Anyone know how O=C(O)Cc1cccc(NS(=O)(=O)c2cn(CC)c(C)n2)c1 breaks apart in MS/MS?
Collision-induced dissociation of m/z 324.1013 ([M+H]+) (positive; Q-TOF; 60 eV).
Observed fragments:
106.0660	100
151.0638	10
77.0389	8
79.0551	7
109.0768	5
104.0503	3
110.0838	3
145.0763	3
80.0373	3
83.0602	3
111.0925	2
68.0495	2
118.0662	2
Ion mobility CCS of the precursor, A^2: 167.1
